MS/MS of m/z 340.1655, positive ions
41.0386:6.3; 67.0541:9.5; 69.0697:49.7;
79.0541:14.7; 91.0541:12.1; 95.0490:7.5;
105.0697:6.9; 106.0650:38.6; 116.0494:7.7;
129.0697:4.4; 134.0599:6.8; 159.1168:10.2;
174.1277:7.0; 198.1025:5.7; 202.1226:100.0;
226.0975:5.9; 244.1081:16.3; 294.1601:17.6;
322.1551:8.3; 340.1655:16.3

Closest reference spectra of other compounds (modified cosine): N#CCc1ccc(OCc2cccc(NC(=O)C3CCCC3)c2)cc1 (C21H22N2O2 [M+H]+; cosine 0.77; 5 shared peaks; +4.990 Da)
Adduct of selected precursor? [M+H]+
Enter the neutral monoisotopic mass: 339.1583
Suggest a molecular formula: C19H21N3O3
Functional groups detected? carboxylic acid; amide; benzene ring; pyridine
Which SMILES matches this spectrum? O=C(O)c1cccc(NCc2cccc(NC(=O)C3CCCC3)c2)n1
Instrument: Orbitrap ID-X, MSn scans merged into one pseudo-MS2
Energy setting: merged NCE 20/30/40/60
